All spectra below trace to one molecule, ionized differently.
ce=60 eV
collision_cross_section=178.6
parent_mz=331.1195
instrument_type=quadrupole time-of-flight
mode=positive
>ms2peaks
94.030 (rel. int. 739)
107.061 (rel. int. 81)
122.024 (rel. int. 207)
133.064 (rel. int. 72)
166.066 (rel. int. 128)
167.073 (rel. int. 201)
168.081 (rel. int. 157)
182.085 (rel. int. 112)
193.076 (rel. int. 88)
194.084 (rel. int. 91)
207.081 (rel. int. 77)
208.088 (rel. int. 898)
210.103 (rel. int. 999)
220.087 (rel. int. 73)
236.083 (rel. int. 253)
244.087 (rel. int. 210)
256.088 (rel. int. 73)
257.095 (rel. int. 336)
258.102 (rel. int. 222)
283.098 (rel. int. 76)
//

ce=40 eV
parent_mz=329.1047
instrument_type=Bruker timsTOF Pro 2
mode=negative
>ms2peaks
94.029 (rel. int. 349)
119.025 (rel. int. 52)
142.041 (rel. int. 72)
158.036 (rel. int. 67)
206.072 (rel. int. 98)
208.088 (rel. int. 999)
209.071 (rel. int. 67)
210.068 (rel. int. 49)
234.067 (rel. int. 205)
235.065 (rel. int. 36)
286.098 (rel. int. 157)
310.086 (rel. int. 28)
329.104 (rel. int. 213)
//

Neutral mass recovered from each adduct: 330.1122 from 331.1195 as [M+H]+; 330.1120 from 329.1047 as [M-H]-.
- From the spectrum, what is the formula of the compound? C19H14N4O2
- Main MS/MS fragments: from the [M+H]+ precursor, 236.083 C14H10N3O+, 210.103 C13H12N3+, 208.088 C13H10N3+, 122.024 C6H4NO2+, 94.030 C5H4NO+
- Give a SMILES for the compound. O=C(Nc1nc2ccccc2n1-c1ccccc1)c1cc[nH]c(=O)c1
